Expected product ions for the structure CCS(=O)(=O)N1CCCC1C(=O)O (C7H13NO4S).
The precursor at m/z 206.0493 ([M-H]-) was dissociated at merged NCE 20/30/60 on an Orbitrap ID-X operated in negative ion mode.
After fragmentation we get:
**above 30% of base peak** 63.962 [O2S-]; 114.056 [C5H8NO2-]
**5-30%** 93.001 [C2H5O2S-]; 206.049 [C7H12NO4S-]
